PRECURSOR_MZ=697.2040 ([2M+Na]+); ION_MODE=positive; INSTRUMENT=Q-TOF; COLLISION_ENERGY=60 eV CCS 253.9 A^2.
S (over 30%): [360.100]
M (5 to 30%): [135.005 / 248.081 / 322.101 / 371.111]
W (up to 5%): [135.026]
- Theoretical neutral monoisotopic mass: 337.1081
- Candidate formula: C17H20ClNO4
- 2D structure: O=C(O)C1CC1C(=O)NCC1(c2cccc(Cl)c2)CCOCC1
- Annotated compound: 2-({[4-(3-chlorophenyl)oxan-4-yl]methyl}carbamoyl)cyclopropane-1-carboxylic acid
